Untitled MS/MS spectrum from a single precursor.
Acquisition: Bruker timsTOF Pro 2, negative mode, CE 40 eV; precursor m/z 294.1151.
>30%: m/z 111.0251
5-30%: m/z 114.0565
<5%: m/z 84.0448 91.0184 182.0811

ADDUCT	[M-H]-
NEUTRAL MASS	295.1220
FORMULA	C15H18FNO4
SMILES	C(CCOc1ccc(F)cc1)C(=O)N1CCC(C(=O)O)C1
NAME	1-[4-(4-fluorophenoxy)butanoyl]pyrrolidine-3-carboxylic acid
